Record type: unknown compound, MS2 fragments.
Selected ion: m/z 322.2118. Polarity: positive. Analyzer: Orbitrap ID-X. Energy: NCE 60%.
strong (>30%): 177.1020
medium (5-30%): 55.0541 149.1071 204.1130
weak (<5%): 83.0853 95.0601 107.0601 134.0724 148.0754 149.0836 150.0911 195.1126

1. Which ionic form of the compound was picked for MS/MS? [M+H]+
2. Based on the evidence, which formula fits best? C17H27N3O3
3. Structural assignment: CCC(C)C(CO)NC(=O)Cn1nc2c(cc1=O)CCCCC2
